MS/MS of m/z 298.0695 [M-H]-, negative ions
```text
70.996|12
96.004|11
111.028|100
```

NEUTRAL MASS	299.0762
FORMULA	C12H17N3O2S2
SMILES	Cc1cc(S(=O)(=O)Nc2cc(C(C)C)n[nH]2)sc1C
INSTRUMENT	Bruker timsTOF Pro 2
COLLISION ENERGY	60 eV
CCS	170.5
